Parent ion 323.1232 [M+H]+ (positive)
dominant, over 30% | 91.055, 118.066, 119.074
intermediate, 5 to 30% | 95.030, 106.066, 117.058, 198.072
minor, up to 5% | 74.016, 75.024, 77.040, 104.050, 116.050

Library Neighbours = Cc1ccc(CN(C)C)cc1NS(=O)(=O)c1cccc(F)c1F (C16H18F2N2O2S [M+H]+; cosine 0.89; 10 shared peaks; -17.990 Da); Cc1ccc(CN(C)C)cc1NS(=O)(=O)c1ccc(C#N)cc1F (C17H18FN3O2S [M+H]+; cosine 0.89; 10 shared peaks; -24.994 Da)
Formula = C16H19FN2O2S
Fragments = 95.030 C6H4F+
Rdbe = 8
Smiles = Cc1ccc(CN(C)C)cc1NS(=O)(=O)c1ccccc1F
Instrument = Bruker timsTOF Pro 2
Collision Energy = 60 eV
Ccs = 171.0
